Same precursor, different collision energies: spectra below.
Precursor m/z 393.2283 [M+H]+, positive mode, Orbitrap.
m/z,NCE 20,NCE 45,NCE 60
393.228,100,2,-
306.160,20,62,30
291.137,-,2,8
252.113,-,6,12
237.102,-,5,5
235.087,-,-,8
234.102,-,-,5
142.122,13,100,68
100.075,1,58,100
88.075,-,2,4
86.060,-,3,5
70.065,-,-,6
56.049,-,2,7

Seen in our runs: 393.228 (C23H29N4O2+) tops the low-energy scan, 100.075 (C5H10NO+) tops the high-energy scan.
FORMULA: C23H28N4O2
NAME: 2-(4-METHOXYPHENYL)-N-[1-(MORPHOLIN-4-YL)BUTAN-2-YL]QUINAZOLIN-4-AMINE
SMILES: CCC(CN1CCOCC1)Nc1nc(-c2ccc(OC)cc2)nc2ccccc12
